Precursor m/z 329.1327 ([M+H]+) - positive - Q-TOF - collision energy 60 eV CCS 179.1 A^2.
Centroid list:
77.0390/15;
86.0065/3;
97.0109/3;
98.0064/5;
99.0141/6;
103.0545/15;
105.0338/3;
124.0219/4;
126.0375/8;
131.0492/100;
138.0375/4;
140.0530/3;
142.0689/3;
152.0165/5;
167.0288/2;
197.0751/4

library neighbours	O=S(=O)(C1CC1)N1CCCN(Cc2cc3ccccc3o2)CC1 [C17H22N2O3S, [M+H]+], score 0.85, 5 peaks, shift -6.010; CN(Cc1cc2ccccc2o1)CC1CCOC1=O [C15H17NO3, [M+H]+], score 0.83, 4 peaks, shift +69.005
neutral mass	328.1245
formula	C18H20N2O2S
fragments	131.0492 C9H7O+, 103.0545 C8H7+, 77.0390 C6H5+
diagnostic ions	77.0390 = phenyl
smiles	c1ccc2cc(CN(C)C(=O)c3scnc3C(C)(C)C)oc2c1
